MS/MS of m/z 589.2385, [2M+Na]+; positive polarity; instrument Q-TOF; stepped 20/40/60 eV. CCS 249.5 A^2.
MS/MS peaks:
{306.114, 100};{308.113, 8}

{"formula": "C14H21NO3S", "precursor_ion": "C28H42N2NaO6S2+"}
